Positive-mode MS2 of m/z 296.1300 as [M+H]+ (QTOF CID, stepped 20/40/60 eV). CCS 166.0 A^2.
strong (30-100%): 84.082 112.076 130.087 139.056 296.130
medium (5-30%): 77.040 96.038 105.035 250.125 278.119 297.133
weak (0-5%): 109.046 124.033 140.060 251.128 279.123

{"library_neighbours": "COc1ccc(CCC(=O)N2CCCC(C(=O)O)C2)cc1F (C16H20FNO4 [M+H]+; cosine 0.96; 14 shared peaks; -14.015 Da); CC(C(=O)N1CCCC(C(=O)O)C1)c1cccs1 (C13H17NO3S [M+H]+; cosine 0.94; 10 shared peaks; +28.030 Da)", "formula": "C15H18FNO4", "diagnostic_ions": "109.046 = fluorobenzyl; 84.082 = tetrahydropyridinium (piperidine type)", "groups": "carboxylic acid, amide, methoxy, benzene ring, piperidine, aryl fluoride", "smiles": "c1cc(CC(=O)N2CCCC(C(=O)O)C2)cc(F)c1OC"}
